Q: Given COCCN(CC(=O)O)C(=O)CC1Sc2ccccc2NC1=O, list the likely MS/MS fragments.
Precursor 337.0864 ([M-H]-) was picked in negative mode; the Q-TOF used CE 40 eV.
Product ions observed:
major [over 30%]: m/z 124.023,134.007
moderate [5 to 30%]: m/z 123.013,130.050,132.065,160.024,174.039,176.016
